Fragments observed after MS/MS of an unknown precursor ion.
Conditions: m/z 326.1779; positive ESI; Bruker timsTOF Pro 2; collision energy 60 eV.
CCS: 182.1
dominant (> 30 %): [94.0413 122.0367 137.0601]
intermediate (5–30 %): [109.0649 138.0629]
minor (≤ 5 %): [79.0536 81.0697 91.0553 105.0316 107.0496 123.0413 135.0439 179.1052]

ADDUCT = [M+H]+
FORMULA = C17H27NO3S
SMILES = CCCOc1cc(CN2CCS(=O)C(C)C2C)ccc1OC
